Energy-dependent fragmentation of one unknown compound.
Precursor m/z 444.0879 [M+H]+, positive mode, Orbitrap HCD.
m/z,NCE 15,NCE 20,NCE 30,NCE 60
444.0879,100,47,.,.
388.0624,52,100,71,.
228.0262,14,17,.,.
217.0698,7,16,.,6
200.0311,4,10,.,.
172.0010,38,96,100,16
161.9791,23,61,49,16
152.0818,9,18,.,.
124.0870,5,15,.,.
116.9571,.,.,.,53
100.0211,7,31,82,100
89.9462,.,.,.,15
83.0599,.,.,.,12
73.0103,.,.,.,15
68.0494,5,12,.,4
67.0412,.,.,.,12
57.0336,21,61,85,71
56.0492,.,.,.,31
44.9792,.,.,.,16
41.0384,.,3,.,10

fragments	388.0624 C13H13F3N7S2+, 228.0262 C8H10N3OS2+, 200.0311 C7H10N3S2+, 116.9571 C2HN2S2+, 68.0494 C4H6N+, 67.0412 C4H5N+, 57.0336 C3H5O+, 56.0492 C3H6N+
formula	C16H16F3N7OS2
smiles	n12nc(Sc3nnc(N(C(=O)CC)C4CC4)s3)c(C)c(C)c1nnc2C(F)(F)F
